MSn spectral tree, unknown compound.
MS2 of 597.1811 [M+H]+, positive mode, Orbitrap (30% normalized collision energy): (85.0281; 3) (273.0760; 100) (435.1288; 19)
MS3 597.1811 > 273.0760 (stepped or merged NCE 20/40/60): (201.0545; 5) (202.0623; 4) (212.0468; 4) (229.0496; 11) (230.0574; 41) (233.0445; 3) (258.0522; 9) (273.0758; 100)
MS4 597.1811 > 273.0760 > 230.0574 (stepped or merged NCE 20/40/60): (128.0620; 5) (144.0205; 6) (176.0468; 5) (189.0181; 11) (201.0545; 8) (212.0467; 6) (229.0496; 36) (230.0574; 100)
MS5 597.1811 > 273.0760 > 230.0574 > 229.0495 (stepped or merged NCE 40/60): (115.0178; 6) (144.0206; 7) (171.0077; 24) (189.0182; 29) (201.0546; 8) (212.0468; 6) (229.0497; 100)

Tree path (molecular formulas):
C27H33O15+ -(C12H20O10)-> C15H13O5+ -(C2H3O)-> C13H10O4+ -(H)-> C13H9O4+
Neutral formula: C27H32O15. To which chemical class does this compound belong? Organoheterocyclic compounds > Naphthopyrans. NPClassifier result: Polyketides / Xanthones. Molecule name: Isorubrofusarin-6-O-|A-gentiobioside. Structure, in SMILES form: COc1cc(OC2OC(COC3OC(CO)C(O)C(O)C3O)C(O)C(O)C2O)c2c(c1)cc(O)c1c(=O)cc(C)oc12.
